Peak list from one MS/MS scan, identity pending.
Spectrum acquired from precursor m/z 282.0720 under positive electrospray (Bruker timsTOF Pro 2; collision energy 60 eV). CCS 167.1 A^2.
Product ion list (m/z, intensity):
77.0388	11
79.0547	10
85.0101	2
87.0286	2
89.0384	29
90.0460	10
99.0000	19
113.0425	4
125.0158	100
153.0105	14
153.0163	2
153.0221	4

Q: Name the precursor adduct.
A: [M+H-H2O]+
Q: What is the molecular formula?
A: C14H18ClNO2S
Q: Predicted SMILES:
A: Cc1ccc(C(=O)NCC2(O)CCSCC2)cc1Cl
